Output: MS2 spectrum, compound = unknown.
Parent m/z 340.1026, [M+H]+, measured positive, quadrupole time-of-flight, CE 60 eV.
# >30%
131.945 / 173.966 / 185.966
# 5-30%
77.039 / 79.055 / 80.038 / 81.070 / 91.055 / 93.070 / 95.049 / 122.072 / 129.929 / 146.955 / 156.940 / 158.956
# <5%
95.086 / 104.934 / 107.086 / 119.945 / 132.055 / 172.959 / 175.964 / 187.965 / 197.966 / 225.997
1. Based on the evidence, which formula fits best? C15H22BrN3O
2. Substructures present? alcohol; aniline nitrogen; pyrrolidine; pyrimidine; aryl bromide
3. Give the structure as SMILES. CC1(O)CCCCC1C1CCCN1c1ncncc1Br
